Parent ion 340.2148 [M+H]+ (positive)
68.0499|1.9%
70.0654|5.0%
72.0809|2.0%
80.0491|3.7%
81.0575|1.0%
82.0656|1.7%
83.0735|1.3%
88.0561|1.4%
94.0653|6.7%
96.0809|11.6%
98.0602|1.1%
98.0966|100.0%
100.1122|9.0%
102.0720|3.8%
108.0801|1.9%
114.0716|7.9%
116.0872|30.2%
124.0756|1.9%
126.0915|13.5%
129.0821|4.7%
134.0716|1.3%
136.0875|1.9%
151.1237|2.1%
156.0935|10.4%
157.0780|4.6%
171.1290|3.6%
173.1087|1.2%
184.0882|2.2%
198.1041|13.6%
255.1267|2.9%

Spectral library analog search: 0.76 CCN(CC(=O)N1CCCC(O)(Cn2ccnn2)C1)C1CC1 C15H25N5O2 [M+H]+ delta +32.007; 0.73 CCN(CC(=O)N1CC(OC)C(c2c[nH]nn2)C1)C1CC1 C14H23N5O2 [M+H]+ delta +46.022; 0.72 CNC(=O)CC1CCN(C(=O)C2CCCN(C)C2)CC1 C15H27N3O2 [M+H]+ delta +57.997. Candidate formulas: C17H30N3O2P (-0.1 ppm), C16H26FN5O2 (+1.4 ppm), C16H34FNOS2 (+2.8 ppm), C17H35Cl2NO (-6.0 ppm); 21 CHNOPSFCl formulas within 10 ppm. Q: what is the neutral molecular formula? C16H26FN5O2. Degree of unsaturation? 6. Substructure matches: amide, tertiary amine, pyrrolidine. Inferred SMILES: FC1CC(CNC(=O)CN(CC)C2CC2)N(Cc2noc(C)n2)C1. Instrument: Bruker timsTOF Pro 2. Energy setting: 40 eV. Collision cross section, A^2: 177.4.
